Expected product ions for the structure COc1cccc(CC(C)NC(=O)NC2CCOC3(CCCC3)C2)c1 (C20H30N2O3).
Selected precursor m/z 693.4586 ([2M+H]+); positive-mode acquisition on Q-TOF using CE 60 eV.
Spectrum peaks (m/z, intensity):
**ABUNDANT (above 30% of base peak)** 74.060 [C3H8NO+],121.065 [C8H9O+],121.102 [C9H13+],149.096 [C10H13O+],156.139 [C9H18NO+],209.129 [C11H17N2O2+]
**LESS ABUNDANT (5-30%)** 79.054 [C6H7+],93.070 [C7H9+],95.085 [C7H11+],109.101 [C8H13+],139.112 [C9H15O+],166.123 [C10H16NO+],192.102 [C11H14NO2+]
**LOW ABUNDANCE (below 5%)** 77.039 [C6H5+]
CCS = 269.2
